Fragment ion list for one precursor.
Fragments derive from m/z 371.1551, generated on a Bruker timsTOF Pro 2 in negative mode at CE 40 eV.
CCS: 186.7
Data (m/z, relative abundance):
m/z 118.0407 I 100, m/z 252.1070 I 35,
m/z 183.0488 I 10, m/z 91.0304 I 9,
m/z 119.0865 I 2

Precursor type [M-H]-; M(neutral) = 371.1551 + 1.0073 = 372.1624 Da.
formula_candidates=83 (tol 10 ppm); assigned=C19H24N4O2S; error=+1.0 ppm; rdbe=10
My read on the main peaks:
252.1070 C13H18NO2S-, loss of C6H5N3
183.0488 C9H11O2S-, loss of C10H12N4
118.0407 C6H4N3-, loss of C13H19NO2S
Annotation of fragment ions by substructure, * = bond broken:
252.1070 *C(CCC)NS(=O)(=O)c1c(C)cc(C)cc1C
183.0488 *S(=O)(=O)c1c(C)cc(C)cc1C
118.0407 *c1nnc2ccccn12
Identified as CCCC(NS(=O)(=O)c1c(C)cc(C)cc1C)c1nnc2ccccn12 (molecular formula C19H24N4O2S).
